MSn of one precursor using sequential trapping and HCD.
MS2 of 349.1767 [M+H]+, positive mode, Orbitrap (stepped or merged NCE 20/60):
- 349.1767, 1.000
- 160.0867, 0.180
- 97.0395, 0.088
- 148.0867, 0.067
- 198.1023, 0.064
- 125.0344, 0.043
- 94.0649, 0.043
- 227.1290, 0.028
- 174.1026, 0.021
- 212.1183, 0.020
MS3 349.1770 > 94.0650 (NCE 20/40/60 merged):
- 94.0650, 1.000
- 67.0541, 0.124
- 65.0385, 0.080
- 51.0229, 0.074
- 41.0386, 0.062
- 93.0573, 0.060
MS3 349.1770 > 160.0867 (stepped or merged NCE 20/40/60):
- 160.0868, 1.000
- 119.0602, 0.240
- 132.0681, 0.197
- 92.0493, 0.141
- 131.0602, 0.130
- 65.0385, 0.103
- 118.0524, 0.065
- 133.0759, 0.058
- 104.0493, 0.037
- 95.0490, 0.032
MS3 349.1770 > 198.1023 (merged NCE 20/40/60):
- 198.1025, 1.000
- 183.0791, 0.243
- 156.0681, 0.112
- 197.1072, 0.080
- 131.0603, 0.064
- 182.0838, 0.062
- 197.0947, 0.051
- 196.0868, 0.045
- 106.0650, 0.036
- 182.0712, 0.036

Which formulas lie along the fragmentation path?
C19H21N6O+ -(C13H13N5O)-> C6H8N+
C19H21N6O+ -(C10H11N3O)-> C9H10N3+
C19H21N6O+ -(C7H9N3O)-> C12H12N3+
formula: C19H20N6O
smiles: Cn1c(N2CC3CN(C(=O)c4cnccn4)CC3C2)nc2ccccc21
name: 1-methyl-2-[5-(pyrazine-2-carbonyl)-octahydropyrrolo[3,4-c]pyrrol-2-yl]-1H-1,3-benzodiazole
